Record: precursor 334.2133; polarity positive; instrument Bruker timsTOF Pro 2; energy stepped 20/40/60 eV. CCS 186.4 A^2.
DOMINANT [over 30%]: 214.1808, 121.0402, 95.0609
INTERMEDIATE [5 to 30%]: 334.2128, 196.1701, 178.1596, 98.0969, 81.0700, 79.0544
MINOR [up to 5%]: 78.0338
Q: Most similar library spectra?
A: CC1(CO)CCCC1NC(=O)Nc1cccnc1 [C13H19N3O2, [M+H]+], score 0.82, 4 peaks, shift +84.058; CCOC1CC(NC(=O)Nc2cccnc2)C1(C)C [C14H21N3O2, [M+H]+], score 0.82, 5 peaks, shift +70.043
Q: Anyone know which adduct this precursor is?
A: [M+H]+
Q: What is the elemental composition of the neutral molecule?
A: C18H27N3O3
Q: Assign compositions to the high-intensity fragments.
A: 214.1808 C12H24NO2+, 178.1596 C12H20N+, 121.0402 C6H5N2O+, 95.0609 C5H7N2+, 81.0700 C6H9+
Q: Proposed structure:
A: O=C(Nc1ccncc1)N(CC1(O)CCCC1)CC1(O)CCCC1
